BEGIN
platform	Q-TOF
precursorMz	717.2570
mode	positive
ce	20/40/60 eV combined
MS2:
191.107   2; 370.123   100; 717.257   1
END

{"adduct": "[2M+Na]+", "neutral_mass": "347.1333", "formula": "C19H19F2NO3", "groups": "amide, benzene ring, aryl fluoride", "smiles": "CC(C)C(NC(=O)c1ccc(F)cc1F)c1ccc2c(c1)OCCO2"}
